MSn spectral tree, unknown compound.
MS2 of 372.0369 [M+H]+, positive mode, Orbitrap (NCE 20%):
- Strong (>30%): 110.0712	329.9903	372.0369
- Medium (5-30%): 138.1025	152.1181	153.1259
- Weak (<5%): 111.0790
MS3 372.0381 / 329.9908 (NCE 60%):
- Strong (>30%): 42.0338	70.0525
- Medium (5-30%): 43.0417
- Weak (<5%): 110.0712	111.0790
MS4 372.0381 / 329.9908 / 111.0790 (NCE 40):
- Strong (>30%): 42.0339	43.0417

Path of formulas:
C14H19BrN3O2S+, minus C3H6 gives C11H13BrN3O2S+, minus C6H4BrO2S gives C5H9N3+
Provide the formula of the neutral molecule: C14H18BrN3O2S. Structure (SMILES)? Cc1nn(C(C)C)c(C)c1NS(=O)(=O)c1ccc(Br)cc1.
